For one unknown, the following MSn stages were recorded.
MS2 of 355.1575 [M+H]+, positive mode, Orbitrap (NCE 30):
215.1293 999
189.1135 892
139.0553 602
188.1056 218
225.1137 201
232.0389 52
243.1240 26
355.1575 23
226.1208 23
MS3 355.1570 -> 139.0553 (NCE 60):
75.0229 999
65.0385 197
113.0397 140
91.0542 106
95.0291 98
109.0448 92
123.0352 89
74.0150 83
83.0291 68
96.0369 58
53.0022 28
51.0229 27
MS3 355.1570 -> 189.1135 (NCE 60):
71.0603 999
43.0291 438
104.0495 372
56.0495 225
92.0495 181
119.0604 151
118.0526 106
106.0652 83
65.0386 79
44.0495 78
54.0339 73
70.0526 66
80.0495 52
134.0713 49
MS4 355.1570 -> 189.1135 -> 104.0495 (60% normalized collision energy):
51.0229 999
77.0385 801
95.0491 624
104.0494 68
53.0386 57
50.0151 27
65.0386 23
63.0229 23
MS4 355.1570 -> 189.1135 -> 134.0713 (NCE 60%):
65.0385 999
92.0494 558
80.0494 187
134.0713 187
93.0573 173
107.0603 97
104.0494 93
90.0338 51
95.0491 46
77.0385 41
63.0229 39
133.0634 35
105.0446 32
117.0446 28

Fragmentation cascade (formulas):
C19H20FN4O2+ -(C11H12N4O)-> C8H8FO+
C19H20FN4O2+ -(C9H7FO2)-> C10H13N4+ -(C3H7N3)-> C7H6N+
C19H20FN4O2+ -(C9H7FO2)-> C10H13N4+ -(C3H5N)-> C7H8N3+
Assigned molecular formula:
C19H19FN4O2
Proposed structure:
c1cccc(OC(C)C(=O)Nc2ccccc2-c2n[nH]c(CC)n2)c1F
State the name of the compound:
N-[2-(3-ethyl-1H-1,2,4-triazol-5-yl)phenyl]-2-(2-fluorophenoxy)propanamide
